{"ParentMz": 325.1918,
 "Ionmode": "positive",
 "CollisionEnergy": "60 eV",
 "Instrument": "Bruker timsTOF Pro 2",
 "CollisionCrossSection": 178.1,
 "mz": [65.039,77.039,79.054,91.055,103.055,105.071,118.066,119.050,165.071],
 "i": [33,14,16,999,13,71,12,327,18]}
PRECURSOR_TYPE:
[M+H]+
Identify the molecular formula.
C20H24N2O2
What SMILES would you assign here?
Cc1ccccc1C(=O)NCc1ccccc1CN1CCC(O)C1
